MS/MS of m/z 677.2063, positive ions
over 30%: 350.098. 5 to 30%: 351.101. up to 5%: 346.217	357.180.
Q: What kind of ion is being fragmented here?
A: [2M+Na]+
Q: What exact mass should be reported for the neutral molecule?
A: 327.1082
Q: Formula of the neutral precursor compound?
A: C16H16F3NO3
Q: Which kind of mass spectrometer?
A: Bruker timsTOF Pro 2
Q: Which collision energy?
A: 20/40/60 eV combined
Q: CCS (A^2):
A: 250.1
